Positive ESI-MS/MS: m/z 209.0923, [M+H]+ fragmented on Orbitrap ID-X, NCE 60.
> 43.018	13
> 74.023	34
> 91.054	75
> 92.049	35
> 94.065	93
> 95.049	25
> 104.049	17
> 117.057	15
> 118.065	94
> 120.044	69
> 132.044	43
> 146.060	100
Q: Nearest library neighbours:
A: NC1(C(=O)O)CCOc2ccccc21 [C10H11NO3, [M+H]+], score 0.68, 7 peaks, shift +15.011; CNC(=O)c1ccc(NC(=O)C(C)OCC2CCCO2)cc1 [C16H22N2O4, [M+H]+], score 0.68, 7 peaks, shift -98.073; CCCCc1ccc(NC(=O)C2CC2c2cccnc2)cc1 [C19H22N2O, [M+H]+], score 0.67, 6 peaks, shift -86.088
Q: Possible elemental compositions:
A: C10H12N2O3 (+1.1 ppm), C8H14F2N2S (+2.2 ppm), C7H13FN2O4 (-4.4 ppm)
Q: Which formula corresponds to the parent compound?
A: C10H12N2O3
Q: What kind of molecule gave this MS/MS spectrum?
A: Organic oxygen compounds > Organooxygen compounds > Carbonyl compounds
Q: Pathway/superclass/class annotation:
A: Amino acids and Peptides / Small peptides
Q: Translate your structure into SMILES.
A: Nc1ccccc1C(=O)CC(N)C(=O)O
